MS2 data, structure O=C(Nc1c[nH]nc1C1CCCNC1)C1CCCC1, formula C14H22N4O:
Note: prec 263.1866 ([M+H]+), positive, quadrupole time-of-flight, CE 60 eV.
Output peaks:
mz 69.070 abund 100 <C5H9+>, mz 70.066 abund 62 <C4H8N+>, mz 77.039 abund 21 <C6H5+>, mz 79.055 abund 22 <C6H7+>, mz 81.045 abund 62 <C4H5N2+>, mz 94.065 abund 26 <C6H8N+>, mz 95.061 abund 30 <C5H7N2+>, mz 96.056 abund 81 <C4H6N3+>, mz 96.081 abund 21 <C6H10N+>, mz 106.065 abund 23 <C7H8N+>, mz 121.076 abund 58 <C7H9N2+>, mz 133.076 abund 23 <C8H9N2+>
